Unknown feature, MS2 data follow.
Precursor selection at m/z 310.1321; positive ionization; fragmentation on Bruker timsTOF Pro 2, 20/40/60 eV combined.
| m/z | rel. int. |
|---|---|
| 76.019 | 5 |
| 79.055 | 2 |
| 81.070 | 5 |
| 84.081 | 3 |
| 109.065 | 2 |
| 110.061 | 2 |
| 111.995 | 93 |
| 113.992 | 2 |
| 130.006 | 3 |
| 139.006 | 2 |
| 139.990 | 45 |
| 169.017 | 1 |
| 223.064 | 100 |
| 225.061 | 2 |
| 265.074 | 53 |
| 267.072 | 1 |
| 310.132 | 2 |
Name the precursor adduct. [M+H]+. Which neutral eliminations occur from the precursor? C2H7N (dimethylamine or ethylamine) to 265.074. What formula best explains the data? C15H20ClN3O2. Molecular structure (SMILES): CCNC(=O)CC1CCCCN1C(=O)c1ncccc1Cl.
